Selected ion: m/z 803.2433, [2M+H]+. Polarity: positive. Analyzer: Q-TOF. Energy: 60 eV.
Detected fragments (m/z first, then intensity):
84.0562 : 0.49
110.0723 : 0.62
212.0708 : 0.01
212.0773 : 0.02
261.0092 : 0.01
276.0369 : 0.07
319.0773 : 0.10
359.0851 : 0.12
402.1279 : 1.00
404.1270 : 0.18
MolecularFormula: C15H23N5O4S2
Assign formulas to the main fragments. 110.0723 C5H8N3+; 84.0562 C3H6N3+
Any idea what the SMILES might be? CCN(CC)S(=O)(=O)c1ccc(S(=O)(=O)NC(C)c2nncn2C)cc1
